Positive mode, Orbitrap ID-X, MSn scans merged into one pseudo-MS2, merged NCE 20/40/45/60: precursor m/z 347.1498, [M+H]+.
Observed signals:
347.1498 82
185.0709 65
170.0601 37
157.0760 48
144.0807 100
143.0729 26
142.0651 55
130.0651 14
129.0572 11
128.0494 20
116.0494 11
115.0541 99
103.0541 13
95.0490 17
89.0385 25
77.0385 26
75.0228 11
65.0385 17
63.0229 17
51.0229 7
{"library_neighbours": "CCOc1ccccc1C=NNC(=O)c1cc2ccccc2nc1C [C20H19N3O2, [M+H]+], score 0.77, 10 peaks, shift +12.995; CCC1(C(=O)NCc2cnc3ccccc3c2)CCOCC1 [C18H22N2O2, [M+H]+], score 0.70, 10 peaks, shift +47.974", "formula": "C20H18N4O2", "fragments": "185.0709 C11H9N2O+, 144.0807 C10H10N+, 142.0651 C10H8N+", "diagnostic_ions": "77.0385 = phenyl", "smiles": "C(C)(=O)Nc1ccc(C=NNC(=O)c2cc3ccccc3nc2C)cc1"}
